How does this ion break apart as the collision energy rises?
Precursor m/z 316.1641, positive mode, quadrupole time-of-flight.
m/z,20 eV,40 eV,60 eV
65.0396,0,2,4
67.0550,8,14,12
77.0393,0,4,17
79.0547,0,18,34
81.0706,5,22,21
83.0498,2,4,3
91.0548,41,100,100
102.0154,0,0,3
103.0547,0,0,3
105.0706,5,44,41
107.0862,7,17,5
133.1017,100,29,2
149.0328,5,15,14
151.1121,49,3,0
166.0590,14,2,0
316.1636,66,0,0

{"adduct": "[M+H]+", "fragments": "166.0590 C5H7F3N3+, 151.1121 C10H15O+, 149.0328 C5H4F3N2+, 133.1017 C10H13+, 81.0706 C6H9+, 79.0547 C6H7+, 67.0550 C5H7+", "formula": "C15H20F3N3O", "smiles": "FC(F)(F)c1cnc(CNC(=O)C2CC2C2CCCCC2)[nH]1", "name": "2-cyclohexyl-N-{[4-(trifluoromethyl)-1H-imidazol-2-yl]methyl}cyclopropane-1-carboxamide"}
